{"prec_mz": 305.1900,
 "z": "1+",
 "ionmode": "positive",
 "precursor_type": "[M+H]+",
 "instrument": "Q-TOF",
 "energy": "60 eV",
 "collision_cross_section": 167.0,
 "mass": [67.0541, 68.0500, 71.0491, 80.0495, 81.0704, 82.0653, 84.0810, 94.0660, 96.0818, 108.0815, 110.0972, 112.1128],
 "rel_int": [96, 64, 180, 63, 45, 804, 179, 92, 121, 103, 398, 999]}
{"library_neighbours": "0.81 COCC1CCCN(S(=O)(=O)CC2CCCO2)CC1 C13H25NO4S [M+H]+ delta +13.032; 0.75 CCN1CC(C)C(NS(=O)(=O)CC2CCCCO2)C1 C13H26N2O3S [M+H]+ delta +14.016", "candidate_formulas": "C12H22F2N6O (+1.3 ppm), C14H28N2O3S (+2.2 ppm), C19H25FO2 (-3.7 ppm), C17H24F4 (+4.3 ppm), C15H29O4P (+7.8 ppm); 14 CHNOPSFCl formulas within 10 ppm", "formula": "C14H28N2O3S", "fragments": "112.1128 C7H14N+, 110.0972 C7H12N+, 108.0815 C7H10N+, 96.0818 C6H10N+, 84.0810 C5H10N+, 82.0653 C5H8N+, 71.0491 C4H7O+, 67.0541 C5H7+", "groups": "tertiary amine, sulfonamide, piperidine", "smiles": "C(CN(C)C)C1CCN(S(=O)(=O)CC2CCCO2)CC1"}
